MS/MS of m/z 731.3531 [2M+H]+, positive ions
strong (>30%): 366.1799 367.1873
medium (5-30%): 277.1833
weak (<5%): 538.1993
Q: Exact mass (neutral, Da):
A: 365.1739
Q: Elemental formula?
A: C21H23N3O3
Q: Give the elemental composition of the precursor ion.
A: C42H47N6O6+
Q: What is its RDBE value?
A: 12
Q: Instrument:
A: Bruker timsTOF Pro 2
Q: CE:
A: 40 eV
Q: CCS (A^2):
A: 248.7
